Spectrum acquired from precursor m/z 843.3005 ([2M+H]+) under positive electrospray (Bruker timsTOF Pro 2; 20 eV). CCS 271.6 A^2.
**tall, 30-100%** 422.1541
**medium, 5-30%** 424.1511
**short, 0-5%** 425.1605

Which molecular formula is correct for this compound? C23H23N3O3S
